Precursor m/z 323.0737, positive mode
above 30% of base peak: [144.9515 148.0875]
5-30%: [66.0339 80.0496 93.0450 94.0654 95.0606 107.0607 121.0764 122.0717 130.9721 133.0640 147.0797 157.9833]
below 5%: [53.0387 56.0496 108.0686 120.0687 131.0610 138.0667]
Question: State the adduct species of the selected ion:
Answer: [M+H]+
Question: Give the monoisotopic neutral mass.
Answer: 322.0655
Question: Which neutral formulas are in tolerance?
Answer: C9H18ClF2N2O4P (+1.1 ppm), C14H15ClN4OS (+2.8 ppm), C7H14F3N4O5P (+3.2 ppm), C7H17F2N4O4PS (-3.7 ppm); 48 CHNOPSFCl formulas within 5 ppm
Question: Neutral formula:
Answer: C14H15ClN4OS
Question: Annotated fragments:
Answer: 148.0875 C8H10N3+, 144.9515 C5H2ClOS+, 122.0717 C6H8N3+, 121.0764 C7H9N2+, 93.0450 C5H5N2+
Question: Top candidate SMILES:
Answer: Cc1ccc(N2CC(N(C)C(=O)c3ccc(Cl)s3)C2)nn1
Question: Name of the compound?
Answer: 5-chloro-N-methyl-N-[1-(6-methylpyridazin-3-yl)azetidin-3-yl]thiophene-2-carboxamide
Question: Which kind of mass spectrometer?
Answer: Orbitrap ID-X
Question: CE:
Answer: NCE 60
